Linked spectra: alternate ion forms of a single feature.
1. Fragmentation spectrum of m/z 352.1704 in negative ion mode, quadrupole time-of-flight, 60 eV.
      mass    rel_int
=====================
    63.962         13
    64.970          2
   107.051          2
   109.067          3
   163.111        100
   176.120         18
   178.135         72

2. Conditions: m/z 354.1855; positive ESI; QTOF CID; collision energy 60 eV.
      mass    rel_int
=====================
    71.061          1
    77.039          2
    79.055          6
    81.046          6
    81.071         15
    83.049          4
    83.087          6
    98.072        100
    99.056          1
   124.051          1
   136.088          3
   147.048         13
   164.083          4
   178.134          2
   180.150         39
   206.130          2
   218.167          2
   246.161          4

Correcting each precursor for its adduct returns 353.1777 from 352.1704 as [M-H]-; 353.1782 from 354.1855 as [M+H]+.
- Provide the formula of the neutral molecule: C17H27N3O3S
- Annotate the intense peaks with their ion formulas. from the [M-H]- precursor, 178.135 C10H16N3-, 176.120 C10H14N3-, 63.962 O2S-
- SMILES: Cn1nc(C2CCCCC2)cc1NC(=O)CC1CCCS(=O)(=O)C1
